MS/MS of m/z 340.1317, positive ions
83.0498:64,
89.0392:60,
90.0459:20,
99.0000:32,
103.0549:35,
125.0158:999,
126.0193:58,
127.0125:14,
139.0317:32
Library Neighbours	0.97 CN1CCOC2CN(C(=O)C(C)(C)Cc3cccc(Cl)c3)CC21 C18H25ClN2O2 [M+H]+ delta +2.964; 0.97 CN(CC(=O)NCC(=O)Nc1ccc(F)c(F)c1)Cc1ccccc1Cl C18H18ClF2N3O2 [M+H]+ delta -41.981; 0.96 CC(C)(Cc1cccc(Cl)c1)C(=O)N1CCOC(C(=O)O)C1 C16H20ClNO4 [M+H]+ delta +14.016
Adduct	[M+H]+
Candidate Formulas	C17H22ClNO4 (+2.0 ppm), C15H18F5NO2 (-4.0 ppm), C11H22F4NO4P (+6.4 ppm), C20H18FNO3 (-7.8 ppm); 60 CHNOPSFCl formulas within 10 ppm
Formula	C17H22ClNO4
Fragments	125.0158 C7H6Cl+; 89.0392 C7H5+; 83.0498 C5H7O+
Diagnostic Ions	125.0158 = chlorobenzyl
Smiles	CC(C)C(NC(=O)C1CC(C)C(C(=O)O)O1)c1ccc(Cl)cc1
Instrument	Bruker timsTOF Pro 2
Collision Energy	60 eV
Ccs	183.5
